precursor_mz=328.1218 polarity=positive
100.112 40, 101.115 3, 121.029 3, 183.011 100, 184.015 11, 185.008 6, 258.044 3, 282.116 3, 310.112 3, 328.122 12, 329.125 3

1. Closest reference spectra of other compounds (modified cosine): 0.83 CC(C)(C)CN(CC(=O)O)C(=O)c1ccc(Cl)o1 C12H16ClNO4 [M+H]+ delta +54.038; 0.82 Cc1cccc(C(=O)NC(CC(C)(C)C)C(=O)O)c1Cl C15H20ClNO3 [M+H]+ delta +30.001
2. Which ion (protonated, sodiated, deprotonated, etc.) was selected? [M+H]+
3. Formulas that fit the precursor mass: C15H21NO5S (+1.5 ppm), C13H23F2NO2S2 (+2.1 ppm), C13H24ClFNO3P (-6.5 ppm), C12H25NO5S2 (-8.8 ppm); 48 CHNOPSFCl formulas within 10 ppm
4. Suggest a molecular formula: C15H21NO5S
5. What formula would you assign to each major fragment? 282.116 C14H20NO3S+, 183.011 C8H7O3S+, 100.112 C6H14N+
6. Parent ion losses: CH2O2 (formic acid (or H2O + CO)) to 282.116
7. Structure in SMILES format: c1cc(C(=O)N(CC(=O)O)CC(C)(C)C)ccc1S(C)(=O)=O
8. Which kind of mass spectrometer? Bruker timsTOF Pro 2
9. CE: 20 eV
10. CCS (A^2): 180.2
